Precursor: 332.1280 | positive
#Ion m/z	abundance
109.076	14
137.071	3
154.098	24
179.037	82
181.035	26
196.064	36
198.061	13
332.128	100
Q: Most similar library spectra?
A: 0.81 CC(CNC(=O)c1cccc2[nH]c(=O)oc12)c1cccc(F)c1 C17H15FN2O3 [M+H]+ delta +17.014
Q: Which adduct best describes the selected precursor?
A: [M+H]+
Q: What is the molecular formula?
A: C16H18ClN5O
Q: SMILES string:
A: Cc1n[nH]c(C)c1CC(=O)NC(C)c1nc2cc(Cl)ccc2[nH]1
Q: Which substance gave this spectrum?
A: N-[1-(5-chloro-1H-1,3-benzodiazol-2-yl)ethyl]-2-(3,5-dimethyl-1H-pyrazol-4-yl)acetamide
Q: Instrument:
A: Bruker timsTOF Pro 2
Q: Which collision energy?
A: 20 eV
Q: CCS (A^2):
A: 181.9
